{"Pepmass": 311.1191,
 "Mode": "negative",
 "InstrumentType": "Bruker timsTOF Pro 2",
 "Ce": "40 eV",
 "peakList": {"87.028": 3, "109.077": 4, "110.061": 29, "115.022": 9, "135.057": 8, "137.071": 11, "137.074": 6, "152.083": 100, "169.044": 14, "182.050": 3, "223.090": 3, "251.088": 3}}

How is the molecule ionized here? [M-H]-
Interpret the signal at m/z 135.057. C7H7N2O-
Loss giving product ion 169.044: C6H10N2O2
What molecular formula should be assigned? C13H20N4O3S
Proposed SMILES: CCCc1cc(O)nc(SC(C(=O)NC(N)=O)C(C)C)n1
